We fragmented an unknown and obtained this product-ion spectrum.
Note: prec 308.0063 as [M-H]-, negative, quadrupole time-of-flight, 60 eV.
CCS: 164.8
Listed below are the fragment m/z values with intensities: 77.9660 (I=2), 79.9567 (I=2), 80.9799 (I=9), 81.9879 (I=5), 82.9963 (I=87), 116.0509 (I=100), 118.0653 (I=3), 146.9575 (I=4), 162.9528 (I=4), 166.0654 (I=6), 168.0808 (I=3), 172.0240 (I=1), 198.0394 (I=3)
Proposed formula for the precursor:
C13H10NO4S2-
Best-fit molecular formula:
C13H11NO4S2
Determine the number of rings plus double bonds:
9
Identity:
1-(thiophene-3-sulfonyl)-2,3-dihydro-1H-indole-7-carboxylic acid
Which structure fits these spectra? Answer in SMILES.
O=C(O)c1cccc2c1N(S(=O)(=O)c1ccsc1)CC2
